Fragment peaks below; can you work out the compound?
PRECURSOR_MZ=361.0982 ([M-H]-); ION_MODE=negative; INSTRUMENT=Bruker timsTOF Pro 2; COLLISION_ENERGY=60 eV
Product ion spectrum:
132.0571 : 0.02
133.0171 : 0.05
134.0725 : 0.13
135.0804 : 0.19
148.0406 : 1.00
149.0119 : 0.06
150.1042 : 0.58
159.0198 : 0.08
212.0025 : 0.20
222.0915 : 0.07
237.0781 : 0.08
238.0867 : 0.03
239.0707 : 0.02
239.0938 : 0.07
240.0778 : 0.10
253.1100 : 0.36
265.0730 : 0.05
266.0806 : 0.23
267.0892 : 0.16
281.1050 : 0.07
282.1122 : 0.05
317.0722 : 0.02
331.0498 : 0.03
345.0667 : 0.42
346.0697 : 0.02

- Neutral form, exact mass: 362.1049
- Determine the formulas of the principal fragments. 345.0667 C15H13N4O4S-; 212.0025 C8H6NO4S-; 150.1042 C8H12N3-; 148.0406 C8H6NO2-; 134.0725 C7H8N3-
- m/z 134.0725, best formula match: C7H8N3-
- What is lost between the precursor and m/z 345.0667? CH4
- Top-ranked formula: C16H18N4O4S
- Structure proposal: Cn1c(=O)oc2cc(S(=O)(=O)Nc3cnc(C(C)(C)C)nc3)ccc21
